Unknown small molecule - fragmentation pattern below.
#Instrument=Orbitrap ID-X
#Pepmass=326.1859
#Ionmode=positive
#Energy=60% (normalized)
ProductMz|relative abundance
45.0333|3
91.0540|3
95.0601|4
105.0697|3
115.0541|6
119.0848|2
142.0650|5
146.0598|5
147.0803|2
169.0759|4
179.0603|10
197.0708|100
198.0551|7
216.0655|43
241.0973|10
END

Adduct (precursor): [M+H]+
What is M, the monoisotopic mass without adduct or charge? 325.1790
What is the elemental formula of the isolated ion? C19H24N3O2+
Assign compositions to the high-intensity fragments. 241.0973 C14H13N2O2+, 197.0708 C12H9N2O+, 179.0603 C12H7N2+
Precursor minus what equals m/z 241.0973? C5H11N
Proposed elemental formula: C19H23N3O2
How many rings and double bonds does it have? 10
Which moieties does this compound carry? amide; tertiary amine; benzene ring; pyridine
Can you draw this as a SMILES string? CCN(CCNC(=O)c1ccc(-c2ccccc2)[nH]c1=O)C1CC1
